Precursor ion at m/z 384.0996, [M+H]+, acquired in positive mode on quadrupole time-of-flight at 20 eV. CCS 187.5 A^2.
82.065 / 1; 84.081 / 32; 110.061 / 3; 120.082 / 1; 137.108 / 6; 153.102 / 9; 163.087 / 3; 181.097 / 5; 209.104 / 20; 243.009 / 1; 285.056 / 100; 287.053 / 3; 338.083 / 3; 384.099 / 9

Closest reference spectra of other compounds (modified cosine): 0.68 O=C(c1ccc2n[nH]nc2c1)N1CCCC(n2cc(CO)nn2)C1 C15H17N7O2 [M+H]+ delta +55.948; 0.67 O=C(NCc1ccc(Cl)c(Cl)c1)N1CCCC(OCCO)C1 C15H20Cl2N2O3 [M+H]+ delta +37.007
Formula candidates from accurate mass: C16H19Cl2N5O2 (+1.9 ppm), C13H16F3N3O7 (-4.5 ppm), C14H17N5O6S (+6.2 ppm), C19H15ClFN5O (-6.8 ppm), C16H18FN3O5S (-7.3 ppm); 153 CHNOPSFCl formulas within 10 ppm
Formula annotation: C16H19Cl2N5O2
What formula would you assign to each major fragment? 285.056 C13H15Cl2N2O+; 209.104 C9H13N4O2+; 153.102 C8H13N2O+; 84.081 C5H10N+
What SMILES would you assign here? Cc1cc(Cl)c(NC(=O)N2CCCC(n3cc(CO)nn3)C2)cc1Cl
